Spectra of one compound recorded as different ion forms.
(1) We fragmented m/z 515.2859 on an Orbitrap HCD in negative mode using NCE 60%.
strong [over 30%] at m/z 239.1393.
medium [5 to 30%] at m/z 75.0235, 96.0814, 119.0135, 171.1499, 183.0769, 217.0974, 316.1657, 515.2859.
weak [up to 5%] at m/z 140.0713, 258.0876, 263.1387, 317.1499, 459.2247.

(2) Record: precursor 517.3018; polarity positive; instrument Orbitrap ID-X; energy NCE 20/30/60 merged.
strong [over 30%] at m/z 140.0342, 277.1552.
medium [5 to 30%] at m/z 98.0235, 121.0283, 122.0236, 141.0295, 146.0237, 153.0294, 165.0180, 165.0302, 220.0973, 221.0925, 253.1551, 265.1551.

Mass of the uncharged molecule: 516.2932 from 515.2859 as [M-H]-; 516.2945 from 517.3018 as [M+H]+.
formula	C27H40N4O6
fragments	from the [M+H]+ precursor, 277.1552 C15H21N2O3+; 265.1551 C14H21N2O3+; 221.0925 C11H13N2O3+; 122.0236 C6H4NO2+; 98.0235 C4H4NO2+
smiles	CCCCN1C(=O)C(=CC=CC2C(=O)N(CCCC)C(=O)N(CCCC)C2=O)C(=O)N(CCCC)C1=O
name	DiBAC4(3)
